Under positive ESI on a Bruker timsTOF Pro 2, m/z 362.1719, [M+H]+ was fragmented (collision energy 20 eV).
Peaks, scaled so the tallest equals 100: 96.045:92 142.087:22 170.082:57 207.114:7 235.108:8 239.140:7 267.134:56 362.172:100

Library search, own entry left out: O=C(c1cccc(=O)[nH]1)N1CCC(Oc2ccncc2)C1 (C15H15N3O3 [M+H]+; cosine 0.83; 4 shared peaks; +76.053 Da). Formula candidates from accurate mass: C18H23N3O5 (+2.4 ppm), C15H27ClF3NO3 (+4.1 ppm), C15H27N3O5S (-7.0 ppm); 63 CHNOPSFCl formulas within 10 ppm. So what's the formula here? C18H23N3O5. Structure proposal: COC(=O)C1CCN(C(=O)C(=O)N2CCC(Oc3ccncc3)C2)CC1. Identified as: methyl 1-{2-oxo-2-[(3R)-3-(pyridin-4-yloxy)pyrrolidin-1-yl]acetyl}piperidine-4-carboxylate.
